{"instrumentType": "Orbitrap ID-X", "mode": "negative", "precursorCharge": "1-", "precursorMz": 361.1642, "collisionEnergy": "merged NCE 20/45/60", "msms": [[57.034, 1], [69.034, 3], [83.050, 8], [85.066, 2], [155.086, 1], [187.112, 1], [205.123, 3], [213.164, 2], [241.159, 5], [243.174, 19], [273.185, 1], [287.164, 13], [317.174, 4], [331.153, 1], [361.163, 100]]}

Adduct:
[M-H]-
Deduce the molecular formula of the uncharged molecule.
C20H26O6
Structure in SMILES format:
CC1CCC23COC(=O)C2=CC(O)CC3C1(C)CCC1=CC(O)OC1=O
